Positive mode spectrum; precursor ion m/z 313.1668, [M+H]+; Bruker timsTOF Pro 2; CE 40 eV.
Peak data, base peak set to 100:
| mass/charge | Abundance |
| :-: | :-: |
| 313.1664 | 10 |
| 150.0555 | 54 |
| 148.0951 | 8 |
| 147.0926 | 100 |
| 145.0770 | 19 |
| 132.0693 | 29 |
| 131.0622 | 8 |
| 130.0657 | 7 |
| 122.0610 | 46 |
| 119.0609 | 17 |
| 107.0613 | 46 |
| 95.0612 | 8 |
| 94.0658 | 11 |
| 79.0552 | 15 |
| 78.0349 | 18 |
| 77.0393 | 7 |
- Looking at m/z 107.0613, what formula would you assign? C6H7N2+
- Give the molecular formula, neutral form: C17H20N4O2
- Unsaturation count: 10
- Which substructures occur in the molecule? amide, aniline nitrogen, pyridine, pyrrolidine
- Translate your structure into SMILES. CCc1cc(C(=O)NC2CCN(c3ccccn3)C2)cc(=O)[nH]1
